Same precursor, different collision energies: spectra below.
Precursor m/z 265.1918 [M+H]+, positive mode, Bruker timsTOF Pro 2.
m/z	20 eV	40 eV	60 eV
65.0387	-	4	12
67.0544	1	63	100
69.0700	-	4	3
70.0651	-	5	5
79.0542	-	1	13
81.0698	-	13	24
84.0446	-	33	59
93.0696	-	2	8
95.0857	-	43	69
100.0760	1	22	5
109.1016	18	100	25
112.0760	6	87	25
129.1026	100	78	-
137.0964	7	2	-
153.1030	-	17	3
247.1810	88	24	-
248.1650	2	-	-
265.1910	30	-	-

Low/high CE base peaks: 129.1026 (C6H13N2O+) / 67.0544 (C5H7+).
- Fragmentation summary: 247.1810 C15H23N2O+; 153.1030 C8H13N2O+; 129.1026 C6H13N2O+; 112.0760 C6H10NO+; 109.1016 C8H13+; 100.0760 C5H10NO+; 95.0857 C7H11+; 84.0446 C4H6NO+
- Suggest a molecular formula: C15H24N2O2
- SMILES: O=C(CC1CC2CCC1C2)NCCC1CCC(=O)N1
